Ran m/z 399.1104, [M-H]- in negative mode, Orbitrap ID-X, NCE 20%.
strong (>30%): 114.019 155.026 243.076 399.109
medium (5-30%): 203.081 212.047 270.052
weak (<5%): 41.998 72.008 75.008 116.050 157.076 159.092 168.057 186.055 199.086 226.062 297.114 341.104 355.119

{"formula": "C21H21ClN2O4", "smiles": "Cc1cc(OCC(=O)NC(Cc2c[nH]c3ccccc23)C(=O)O)cc(C)c1Cl"}
